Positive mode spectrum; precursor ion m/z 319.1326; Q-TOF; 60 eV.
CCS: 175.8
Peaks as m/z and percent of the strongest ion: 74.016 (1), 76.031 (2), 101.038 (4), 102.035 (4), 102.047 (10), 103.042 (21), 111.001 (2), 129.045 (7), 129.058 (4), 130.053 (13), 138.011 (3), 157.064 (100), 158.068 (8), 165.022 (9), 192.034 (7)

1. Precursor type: [M+H]+
2. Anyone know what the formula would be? C16H19ClN4O
3. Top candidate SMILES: Clc1ccc(CN2CC(C3CCOC3)C2)c(-n2cncn2)c1
